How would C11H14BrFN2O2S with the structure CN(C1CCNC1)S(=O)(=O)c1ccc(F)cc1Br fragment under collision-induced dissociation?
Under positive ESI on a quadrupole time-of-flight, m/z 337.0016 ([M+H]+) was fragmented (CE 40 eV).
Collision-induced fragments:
68.049 (11, C4H6N+), 70.066 (100, C4H8N+), 71.074 (11, C4H9N+), 84.081 (9, C5H10N+), 85.076 (34, C4H9N2+), 99.094 (12), 172.938 (17), 172.942 (5), 188.935 (11), 188.939 (7), 236.901 (32, C6H3BrFO2S+), 238.903 (8, C8H2BrNOS+), 337.000 (15, C11H15BrFN2O2S+)
